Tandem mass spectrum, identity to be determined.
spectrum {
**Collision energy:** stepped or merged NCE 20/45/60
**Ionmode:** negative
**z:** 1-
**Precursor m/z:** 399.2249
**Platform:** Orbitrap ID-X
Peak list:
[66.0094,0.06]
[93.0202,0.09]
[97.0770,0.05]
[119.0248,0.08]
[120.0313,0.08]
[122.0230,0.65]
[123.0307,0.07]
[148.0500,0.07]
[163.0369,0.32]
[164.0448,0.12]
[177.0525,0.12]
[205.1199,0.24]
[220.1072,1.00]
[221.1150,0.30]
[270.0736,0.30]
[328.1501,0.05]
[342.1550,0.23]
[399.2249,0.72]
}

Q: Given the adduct [M-H]-, what is the neutral mass? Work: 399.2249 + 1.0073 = 400.2322 Da.
We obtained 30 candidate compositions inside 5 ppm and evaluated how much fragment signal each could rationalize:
C12H33FN10S2 +1.7 ppm, 43%
C19H36N4OS2 -2.2 ppm, 77%
C19H28N8O2 -3.4 ppm, 99%
C21H31F3N2O2 -4.0 ppm, 74%
The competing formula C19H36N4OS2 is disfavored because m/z 205.1199, explained by C19H28N8O2 as C9H13N6-, is not a subformula ion of it.
Since C19H28N8O2 explains more fragment intensity than any rival, it was chosen (-3.4 ppm, RDBE 10).
Can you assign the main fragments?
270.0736 C11H8N7O2-, loss of C8H19N
221.1150 C9H13N6O-, loss of C10H14N2O
220.1072 C9H12N6O-, loss of C10H15N2O
205.1199 C9H13N6-, loss of C10H14N2O2
163.0369 C5H3N6O-, loss of C14H24N2O
Which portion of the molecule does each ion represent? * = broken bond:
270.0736 *Nc1nc(N)c2[nH]c(=O)n(Cc3ccc(O*)nc3)c2n1
221.1150 *n1c(=O)[nH]c2c(N)nc(NCCCC)nc21
220.1072 *n1c(=O)[nH]c2c(N)nc(NCCCC)nc21
163.0369 *Nc1nc(N)c2[nH]c(=O)n(*)c2n1
Spectrum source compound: CCCCNc1nc(N)c2[nH]c(=O)n(Cc3ccc(OCCN(C)C)nc3)c2n1, C19H28N8O2.
